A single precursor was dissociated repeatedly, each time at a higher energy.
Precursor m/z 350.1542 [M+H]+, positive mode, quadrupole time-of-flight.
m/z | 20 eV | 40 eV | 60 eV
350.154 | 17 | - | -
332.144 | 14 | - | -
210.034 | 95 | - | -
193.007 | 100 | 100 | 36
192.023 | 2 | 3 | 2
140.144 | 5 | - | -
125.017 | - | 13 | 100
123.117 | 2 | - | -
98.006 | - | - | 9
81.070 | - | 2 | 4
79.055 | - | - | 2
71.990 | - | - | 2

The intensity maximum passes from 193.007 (C8H5N2O2S+) at low energy to 125.017 (C5H5N2S+) at high energy.
1. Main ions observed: 332.144 C17H22N3O2S+, 193.007 C8H5N2O2S+, 125.017 C5H5N2S+
2. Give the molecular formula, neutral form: C17H23N3O3S
3. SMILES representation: Cc1cn2c(=O)c(C(=O)NC(C)(CO)C3CCCCC3)cnc2s1
